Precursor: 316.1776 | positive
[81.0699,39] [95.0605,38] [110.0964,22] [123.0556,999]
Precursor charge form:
[M+H]+
Which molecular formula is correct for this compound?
C16H21N5O2
Precursor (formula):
C16H22N5O2+
Fragment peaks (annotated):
123.0556 C6H7N2O+, 95.0605 C5H7N2+, 81.0699 C6H9+
Can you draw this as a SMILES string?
C12(c3nc(C)no3)CCCC1CN(C(=O)c1n[nH]c(C)c1C)C2
MS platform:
Bruker timsTOF Pro 2
Energy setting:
60 eV
Collision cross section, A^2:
173.9
